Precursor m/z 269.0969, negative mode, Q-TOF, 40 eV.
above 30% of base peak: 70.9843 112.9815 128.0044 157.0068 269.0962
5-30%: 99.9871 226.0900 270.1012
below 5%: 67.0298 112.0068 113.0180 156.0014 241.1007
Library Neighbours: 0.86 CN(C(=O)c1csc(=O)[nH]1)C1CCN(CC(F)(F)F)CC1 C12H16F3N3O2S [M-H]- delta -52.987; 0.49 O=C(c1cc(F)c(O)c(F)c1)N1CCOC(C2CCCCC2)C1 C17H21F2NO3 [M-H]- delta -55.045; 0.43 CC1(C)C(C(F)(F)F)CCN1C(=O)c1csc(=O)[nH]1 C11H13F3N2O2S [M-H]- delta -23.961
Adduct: [M-H]-
Formula: C12H18N2O3S
Fragments: 128.0044 C4H4N2OS-; 112.9815 C3HN2OS-; 70.9843 C2HNS-
Groups: amide; alcohol; thiazole
Smiles: [nH]1c(C(=O)N(C)C2CCC(CO)CC2)csc1=O
